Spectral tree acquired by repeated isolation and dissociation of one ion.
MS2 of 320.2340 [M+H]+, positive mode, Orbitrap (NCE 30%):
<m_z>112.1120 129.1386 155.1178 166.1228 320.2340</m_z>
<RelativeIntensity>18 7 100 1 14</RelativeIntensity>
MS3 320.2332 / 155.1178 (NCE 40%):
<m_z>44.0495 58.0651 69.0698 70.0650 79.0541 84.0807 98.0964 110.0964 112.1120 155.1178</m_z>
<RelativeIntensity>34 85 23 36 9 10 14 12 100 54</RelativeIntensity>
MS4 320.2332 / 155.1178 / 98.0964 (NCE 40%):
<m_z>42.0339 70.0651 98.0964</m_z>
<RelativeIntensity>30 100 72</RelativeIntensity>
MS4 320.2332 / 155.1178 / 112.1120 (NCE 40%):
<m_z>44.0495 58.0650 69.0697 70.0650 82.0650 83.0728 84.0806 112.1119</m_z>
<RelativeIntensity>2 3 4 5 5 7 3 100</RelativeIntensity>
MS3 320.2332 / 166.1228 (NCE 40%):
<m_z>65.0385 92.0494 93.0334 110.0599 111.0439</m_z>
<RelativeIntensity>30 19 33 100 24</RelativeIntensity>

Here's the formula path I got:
C18H30N3O2+, minus C10H15NO gives C8H15N2O+, minus C2H3NO gives C6H12N+
C18H30N3O2+, minus C10H15NO gives C8H15N2O+, minus CHNO gives C7H14N+
C18H30N3O2+, minus C8H14N2O gives C10H16NO+
- Formula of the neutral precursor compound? C18H29N3O2
- Resolved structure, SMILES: c1cc(OCCCC)ccc1NC(=O)NCC1CCN(C)CC1
